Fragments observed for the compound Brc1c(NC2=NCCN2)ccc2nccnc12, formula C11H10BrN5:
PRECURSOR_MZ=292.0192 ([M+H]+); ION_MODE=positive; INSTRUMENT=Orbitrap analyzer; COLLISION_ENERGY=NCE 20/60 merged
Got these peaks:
44.050	26
144.056	3
156.056	7
158.072	7
170.058	3
170.072	8
171.067	8
185.083	2
186.078	3
212.094	55
248.978	9
292.020	100
